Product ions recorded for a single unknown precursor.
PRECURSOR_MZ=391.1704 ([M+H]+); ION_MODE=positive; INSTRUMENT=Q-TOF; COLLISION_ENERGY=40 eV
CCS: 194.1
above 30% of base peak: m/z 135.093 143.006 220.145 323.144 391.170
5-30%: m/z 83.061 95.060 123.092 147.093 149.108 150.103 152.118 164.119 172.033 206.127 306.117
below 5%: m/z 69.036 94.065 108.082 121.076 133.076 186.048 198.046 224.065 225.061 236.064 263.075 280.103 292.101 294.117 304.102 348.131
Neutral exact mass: 390.1623. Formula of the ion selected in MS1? C20H25ClFN4O+. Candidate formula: C20H24ClFN4O. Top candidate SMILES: Cn1cncc1C1CN(Cc2cccc(Cl)c2F)CC1CNC(=O)C1CC1.
